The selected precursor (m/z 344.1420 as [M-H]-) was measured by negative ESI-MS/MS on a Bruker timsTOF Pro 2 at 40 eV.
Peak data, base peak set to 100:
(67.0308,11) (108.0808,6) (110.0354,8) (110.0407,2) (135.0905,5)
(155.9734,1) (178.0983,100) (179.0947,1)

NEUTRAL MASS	345.1489
FORMULA	C18H20FN3O3
SMILES	O=C(NCC(C(=O)O)c1ccc(F)cc1)c1ccnn1C1CCCC1
NAME	3-[(1-cyclopentyl-1H-pyrazol-5-yl)formamido]-2-(4-fluorophenyl)propanoic acid
